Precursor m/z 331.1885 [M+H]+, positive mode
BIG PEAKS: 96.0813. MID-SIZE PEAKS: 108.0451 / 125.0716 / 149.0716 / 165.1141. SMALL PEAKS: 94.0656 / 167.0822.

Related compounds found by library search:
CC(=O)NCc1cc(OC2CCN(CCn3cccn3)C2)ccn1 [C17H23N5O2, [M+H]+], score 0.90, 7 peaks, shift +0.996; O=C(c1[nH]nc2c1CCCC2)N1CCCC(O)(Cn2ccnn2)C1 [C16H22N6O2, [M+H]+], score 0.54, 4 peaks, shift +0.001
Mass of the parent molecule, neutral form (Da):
330.1804
Predicted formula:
C16H22N6O2
Compute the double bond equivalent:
9
Exam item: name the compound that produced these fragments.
N-{[4-({1-[2-(1H-1,2,4-triazol-1-yl)ethyl]pyrrolidin-3-yl}oxy)pyridin-2-yl]methyl}acetamide
Q: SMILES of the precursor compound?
CC(=O)NCc1cc(OC2CCN(CCn3cncn3)C2)ccn1
Which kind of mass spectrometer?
Bruker timsTOF Pro 2
CE:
40 eV
CCS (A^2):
171.2
